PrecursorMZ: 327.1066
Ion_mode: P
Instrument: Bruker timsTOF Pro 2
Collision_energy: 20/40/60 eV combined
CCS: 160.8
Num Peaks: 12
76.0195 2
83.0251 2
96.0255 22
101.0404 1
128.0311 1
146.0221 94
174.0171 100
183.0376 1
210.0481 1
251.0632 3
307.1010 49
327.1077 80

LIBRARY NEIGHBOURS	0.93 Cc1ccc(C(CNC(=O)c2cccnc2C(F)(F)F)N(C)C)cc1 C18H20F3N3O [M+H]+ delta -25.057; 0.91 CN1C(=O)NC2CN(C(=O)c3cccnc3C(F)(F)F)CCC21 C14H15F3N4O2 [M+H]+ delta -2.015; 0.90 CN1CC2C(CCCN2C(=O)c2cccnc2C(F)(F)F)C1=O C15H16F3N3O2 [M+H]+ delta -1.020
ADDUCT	[M+H]+
FORMULA	C14H13F3N4O2
PRECURSOR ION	C14H14F3N4O2+
NEUTRAL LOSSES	FH (hydrogen fluoride) to 307.1010
GROUPS	amide, pyridine, pyrrolidine, trifluoromethyl
SMILES	Cc1noc(C2CCN(C(=O)c3cccnc3C(F)(F)F)C2)n1
